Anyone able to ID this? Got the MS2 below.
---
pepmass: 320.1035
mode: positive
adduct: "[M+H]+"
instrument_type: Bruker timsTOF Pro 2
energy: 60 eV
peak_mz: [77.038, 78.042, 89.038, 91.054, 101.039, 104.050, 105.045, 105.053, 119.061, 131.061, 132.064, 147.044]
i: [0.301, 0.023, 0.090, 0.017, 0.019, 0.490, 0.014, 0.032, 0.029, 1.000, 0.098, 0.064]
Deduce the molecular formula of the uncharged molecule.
C18H13N3O3
Notes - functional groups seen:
amide, benzene ring, imidazole
Please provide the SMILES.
O=C(NCc1nc2ccccc2[nH]1)c1cc(=O)c2ccccc2o1
